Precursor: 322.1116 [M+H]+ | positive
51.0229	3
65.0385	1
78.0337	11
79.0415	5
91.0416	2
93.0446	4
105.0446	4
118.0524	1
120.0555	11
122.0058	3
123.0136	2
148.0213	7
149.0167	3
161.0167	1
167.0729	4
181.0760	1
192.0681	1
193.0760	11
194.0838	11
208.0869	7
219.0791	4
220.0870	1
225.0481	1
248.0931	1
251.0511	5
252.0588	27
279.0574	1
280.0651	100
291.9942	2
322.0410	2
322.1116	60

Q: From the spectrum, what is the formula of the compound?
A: C17H15N5S
Q: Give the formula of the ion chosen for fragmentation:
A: C17H16N5S+
Q: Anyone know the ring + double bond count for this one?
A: 13
Q: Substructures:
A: thioether; benzene ring; pyridine; pyrimidine
Q: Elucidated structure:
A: CCCSc1nc2ccccc2c2nc(-c3cccnc3)nn12
Q: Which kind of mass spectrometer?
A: Orbitrap ID-X, MSn scans merged into one pseudo-MS2
Q: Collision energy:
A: NCE 20/40/45/60 merged
